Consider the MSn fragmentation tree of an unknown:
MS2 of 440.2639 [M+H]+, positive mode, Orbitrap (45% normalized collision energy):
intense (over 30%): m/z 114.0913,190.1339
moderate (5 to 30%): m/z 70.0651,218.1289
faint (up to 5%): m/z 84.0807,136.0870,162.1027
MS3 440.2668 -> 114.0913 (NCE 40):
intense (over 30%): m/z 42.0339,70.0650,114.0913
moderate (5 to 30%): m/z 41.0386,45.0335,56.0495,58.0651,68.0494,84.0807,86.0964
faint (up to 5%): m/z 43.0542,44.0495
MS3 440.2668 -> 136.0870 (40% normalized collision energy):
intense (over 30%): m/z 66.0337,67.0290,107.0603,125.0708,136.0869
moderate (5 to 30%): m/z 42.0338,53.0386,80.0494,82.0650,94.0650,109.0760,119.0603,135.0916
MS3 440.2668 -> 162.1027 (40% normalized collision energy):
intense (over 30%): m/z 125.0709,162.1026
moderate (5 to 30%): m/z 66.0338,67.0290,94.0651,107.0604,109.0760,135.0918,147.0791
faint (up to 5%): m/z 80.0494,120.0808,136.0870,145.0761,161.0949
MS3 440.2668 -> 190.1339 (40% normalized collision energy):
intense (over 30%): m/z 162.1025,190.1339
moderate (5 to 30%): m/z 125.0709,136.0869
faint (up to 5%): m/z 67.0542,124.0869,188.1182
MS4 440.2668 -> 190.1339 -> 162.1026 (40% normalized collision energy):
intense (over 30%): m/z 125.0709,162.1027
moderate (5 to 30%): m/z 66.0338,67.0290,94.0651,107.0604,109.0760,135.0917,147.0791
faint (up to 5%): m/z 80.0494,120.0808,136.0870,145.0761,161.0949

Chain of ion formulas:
C24H34N5O3+ -(C18H22N4O2)-> C6H12NO+
C24H34N5O3+ -(C17H24N2O3)-> C7H10N3+
C24H34N5O3+ -(C15H22N2O3)-> C9H12N3+
C24H34N5O3+ -(C13H18N2O3)-> C11H16N3+ -(C2H4)-> C9H12N3+
{"formula": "C24H33N5O3", "smiles": "Cc1cc(C)nc(N2CCCC(C(=O)Nc3ccccc3OCCN3CCOCC3)C2)n1", "name": "EiM08-38574"}
